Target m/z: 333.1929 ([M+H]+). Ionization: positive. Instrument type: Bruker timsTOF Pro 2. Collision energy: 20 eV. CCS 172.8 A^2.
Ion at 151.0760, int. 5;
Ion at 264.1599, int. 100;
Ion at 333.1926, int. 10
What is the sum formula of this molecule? C17H24N4O3. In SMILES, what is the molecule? COc1ccc(CCC(=O)NC(C)C(C)n2cncn2)cc1OC.
